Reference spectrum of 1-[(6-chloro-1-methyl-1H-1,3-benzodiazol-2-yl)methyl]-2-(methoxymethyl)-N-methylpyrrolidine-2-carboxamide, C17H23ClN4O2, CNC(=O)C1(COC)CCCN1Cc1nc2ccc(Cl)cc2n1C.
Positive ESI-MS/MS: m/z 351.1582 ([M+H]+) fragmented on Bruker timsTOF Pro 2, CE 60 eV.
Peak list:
> 30 %: 114.092 / 179.038 / 82.065
5–30 %: 144.069 / 117.057 / 85.065 / 143.061
≤ 5 %: 126.011 / 111.000 / 137.003 / 116.050 / 163.007 / 99.000
